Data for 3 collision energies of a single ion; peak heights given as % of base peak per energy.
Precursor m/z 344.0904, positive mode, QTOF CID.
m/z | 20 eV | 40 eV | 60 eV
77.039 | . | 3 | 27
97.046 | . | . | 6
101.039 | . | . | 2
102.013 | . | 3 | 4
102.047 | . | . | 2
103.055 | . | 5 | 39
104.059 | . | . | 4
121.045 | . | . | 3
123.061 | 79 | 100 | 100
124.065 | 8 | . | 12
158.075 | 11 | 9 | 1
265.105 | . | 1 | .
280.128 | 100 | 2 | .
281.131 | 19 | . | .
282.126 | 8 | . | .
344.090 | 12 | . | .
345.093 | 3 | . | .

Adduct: [M+H]+
Formula: C14H18FN3O2S2
Name: N-(5-tert-butyl-1,3,4-thiadiazol-2-yl)-1-(2-fluoro-4-methylphenyl)methanesulfonamide
Smiles: Cc1ccc(CS(=O)(=O)Nc2nnc(C(C)(C)C)s2)c(F)c1
